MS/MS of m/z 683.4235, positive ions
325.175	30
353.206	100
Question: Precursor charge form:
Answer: [2M+Na]+
Question: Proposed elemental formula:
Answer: C17H26N6O
Question: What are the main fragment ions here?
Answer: 353.206 C17H26N6NaO+, 325.175 C15H22N6NaO+
Question: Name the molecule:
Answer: N-{[6-(dimethylamino)-[1,2,4]triazolo[4,3-b]pyridazin-3-yl]methyl}-1-(2-methylpropyl)cyclobutane-1-carboxamide
Question: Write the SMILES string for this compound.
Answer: c1cc(N(C)C)nn2c(CNC(=O)C3(CC(C)C)CCC3)nnc12
Question: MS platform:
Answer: Bruker timsTOF Pro 2
Question: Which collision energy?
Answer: 60 eV
Question: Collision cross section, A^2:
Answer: 269.6
